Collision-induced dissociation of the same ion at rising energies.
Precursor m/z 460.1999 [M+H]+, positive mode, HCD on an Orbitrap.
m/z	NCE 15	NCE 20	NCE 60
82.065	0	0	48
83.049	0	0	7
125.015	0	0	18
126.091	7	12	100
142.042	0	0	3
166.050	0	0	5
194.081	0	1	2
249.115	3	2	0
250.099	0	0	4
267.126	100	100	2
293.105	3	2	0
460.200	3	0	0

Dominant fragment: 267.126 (C14H20ClN2O+) at low energy, 126.091 (C7H12NO+) at high energy.
Q: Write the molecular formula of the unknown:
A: C24H30ClN3O4
Q: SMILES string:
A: CCOC(=O)c1c(C)[nH]c(C(=O)N2CCC(CC(=O)NCc3ccccc3Cl)CC2)c1C
